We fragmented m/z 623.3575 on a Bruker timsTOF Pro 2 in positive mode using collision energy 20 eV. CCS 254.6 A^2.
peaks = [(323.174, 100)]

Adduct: [2M+Na]+
Neutral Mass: 300.1838
Formula: C18H24N2O2
Precursor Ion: C36H48N4NaO4+
Fragments: 323.174 C18H24N2NaO2+
